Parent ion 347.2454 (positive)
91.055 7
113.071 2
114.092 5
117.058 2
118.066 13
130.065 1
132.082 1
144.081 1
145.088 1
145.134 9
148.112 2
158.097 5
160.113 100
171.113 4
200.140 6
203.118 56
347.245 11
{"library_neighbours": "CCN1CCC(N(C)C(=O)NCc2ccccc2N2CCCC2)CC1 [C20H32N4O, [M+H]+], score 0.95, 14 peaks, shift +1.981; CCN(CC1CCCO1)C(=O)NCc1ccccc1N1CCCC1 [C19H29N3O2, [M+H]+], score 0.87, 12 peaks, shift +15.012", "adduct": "[M+H]+", "candidate_formulas": "C19H30N4O2 (+3.6 ppm), C16H34N4O2S (-6.1 ppm), C16H31F5N2 (-7.6 ppm); 15 CHNOPSFCl formulas within 10 ppm", "formula": "C19H30N4O2", "smiles": "CN(CCN1CCOCC1)C(=O)NCc1ccccc1N1CCCC1", "instrument": "Bruker timsTOF Pro 2", "collision_energy": "stepped 20/40/60 eV", "ccs": "181.3"}
